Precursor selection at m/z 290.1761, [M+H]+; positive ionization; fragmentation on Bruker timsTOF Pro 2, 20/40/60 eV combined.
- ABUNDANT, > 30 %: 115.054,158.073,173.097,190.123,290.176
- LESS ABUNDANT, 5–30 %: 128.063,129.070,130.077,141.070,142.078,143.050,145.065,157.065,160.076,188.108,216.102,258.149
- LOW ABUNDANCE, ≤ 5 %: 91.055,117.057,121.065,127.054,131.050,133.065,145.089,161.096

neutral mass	289.1678
formula	C17H23NO3
fragments	258.149 C16H20NO2+, 190.123 C12H16NO+, 188.108 C12H14NO+, 173.097 C12H13O+, 160.076 C10H10NO+, 158.073 C11H10O+, 141.070 C11H9+, 115.054 C9H7+
neutral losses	CH4O (methanol) to 258.149
rdbe	7
smiles	C1c2ccc(OC)cc2C2(CC2)CN1C(=O)CC(C)OC
